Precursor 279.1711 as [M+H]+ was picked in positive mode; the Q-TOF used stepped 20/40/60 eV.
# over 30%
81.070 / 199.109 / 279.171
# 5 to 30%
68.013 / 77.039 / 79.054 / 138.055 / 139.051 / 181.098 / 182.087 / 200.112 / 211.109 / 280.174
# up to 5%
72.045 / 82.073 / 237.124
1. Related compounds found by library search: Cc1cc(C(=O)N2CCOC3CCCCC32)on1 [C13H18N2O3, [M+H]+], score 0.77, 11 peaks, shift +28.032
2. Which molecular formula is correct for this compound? C15H22N2O3
3. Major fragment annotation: 211.109 C10H15N2O3+; 199.109 C9H15N2O3+; 181.098 C9H13N2O2+; 139.051 C6H7N2O2+; 138.055 C7H8NO2+; 81.070 C6H9+; 79.054 C6H7+; 68.013 C3H2NO+
4. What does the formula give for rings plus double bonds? 6
5. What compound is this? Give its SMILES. CC(C)c1cc(C(=O)N2CCOC3(CCCC3)C2)on1
